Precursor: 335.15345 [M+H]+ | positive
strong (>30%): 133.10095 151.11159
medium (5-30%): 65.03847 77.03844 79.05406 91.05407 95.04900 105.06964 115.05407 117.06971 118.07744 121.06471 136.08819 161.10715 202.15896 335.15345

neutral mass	334.1463
formula	C16H22N4O2S
precursor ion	C16H23N4O2S+
smiles	Cc1cc(C)c(C)c(S(=O)(=O)N2CCC(n3ccnn3)C2)c1C
instrument	Orbitrap ID-X, MSn scans merged into one pseudo-MS2
collision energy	NCE 20/30/40/60 merged
